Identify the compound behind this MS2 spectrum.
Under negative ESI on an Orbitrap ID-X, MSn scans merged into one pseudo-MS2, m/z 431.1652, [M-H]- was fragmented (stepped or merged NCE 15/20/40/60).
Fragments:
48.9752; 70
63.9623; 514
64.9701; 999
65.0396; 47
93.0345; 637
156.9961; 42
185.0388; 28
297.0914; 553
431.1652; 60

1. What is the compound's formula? C22H28N2O5S
2. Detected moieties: methoxy; sulfonamide; carbamate; benzene ring; piperidine
3. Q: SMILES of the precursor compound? COc1ccc(CCS(=O)(=O)NCC2CCN(C(=O)Oc3ccccc3)CC2)cc1
